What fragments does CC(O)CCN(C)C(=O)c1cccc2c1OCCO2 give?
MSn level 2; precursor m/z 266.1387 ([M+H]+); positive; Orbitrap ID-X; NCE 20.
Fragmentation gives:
[163.0389, 100]; [86.0963, 17]; [266.1381, 11]; [44.0495, 8]; [248.1280, 7]
